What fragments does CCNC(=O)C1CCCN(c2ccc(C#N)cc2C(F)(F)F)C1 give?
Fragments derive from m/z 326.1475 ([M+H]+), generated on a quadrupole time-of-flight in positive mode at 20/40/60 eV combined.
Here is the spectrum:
152.0313 (8), 170.0220 (15), 179.0424 (8), 185.0517 (6), 193.0763 (5), 197.0329 (22), 205.0576 (9), 211.0523 (4), 213.0696 (17), 225.0644 (10), 233.0892 (8), 235.1046 (11), 253.0956 (100), 281.0895 (6), 306.1416 (15), 326.1485 (83)
